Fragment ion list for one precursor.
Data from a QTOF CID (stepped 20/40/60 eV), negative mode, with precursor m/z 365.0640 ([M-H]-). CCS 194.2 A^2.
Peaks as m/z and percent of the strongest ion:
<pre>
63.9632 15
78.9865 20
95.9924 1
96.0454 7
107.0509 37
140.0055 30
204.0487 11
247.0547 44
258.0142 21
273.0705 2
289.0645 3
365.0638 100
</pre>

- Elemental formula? C16H18N2O4S2
- Give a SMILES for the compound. Cc1ccc(OCc2nc(C(=O)NC3CCS(=O)(=O)C3)cs2)cc1
- So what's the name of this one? N-(1,1-dioxo-1lambda6-thiolan-3-yl)-2-[(4-methylphenoxy)methyl]-1,3-thiazole-4-carboxamide
